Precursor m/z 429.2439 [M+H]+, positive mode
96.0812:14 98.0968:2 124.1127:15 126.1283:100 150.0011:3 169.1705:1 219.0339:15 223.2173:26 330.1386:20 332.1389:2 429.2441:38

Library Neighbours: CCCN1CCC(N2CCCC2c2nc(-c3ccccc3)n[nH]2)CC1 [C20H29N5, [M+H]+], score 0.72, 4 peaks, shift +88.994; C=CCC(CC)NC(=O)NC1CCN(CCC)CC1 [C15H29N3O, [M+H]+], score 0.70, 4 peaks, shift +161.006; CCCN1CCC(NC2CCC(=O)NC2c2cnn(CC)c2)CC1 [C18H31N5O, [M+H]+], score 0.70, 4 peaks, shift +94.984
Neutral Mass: 428.2358
Formula: C22H32N6OS
Smiles: CCN(CCC1CCN(Cc2nnc3n(C)c(=O)c4sccc4n23)CC1)CC1CC1
Instrument: Bruker timsTOF Pro 2
Collision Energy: 20/40/60 eV combined
Ccs: 202.4
